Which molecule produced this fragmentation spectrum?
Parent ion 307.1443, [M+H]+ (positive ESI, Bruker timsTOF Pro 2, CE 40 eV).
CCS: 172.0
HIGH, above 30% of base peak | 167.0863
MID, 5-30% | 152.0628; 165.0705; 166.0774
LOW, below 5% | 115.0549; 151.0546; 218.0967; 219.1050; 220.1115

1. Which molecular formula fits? C19H18N2O2
2. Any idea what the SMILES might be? c1ccccc1C(CC(=O)Nc1cnoc1C)c1ccccc1
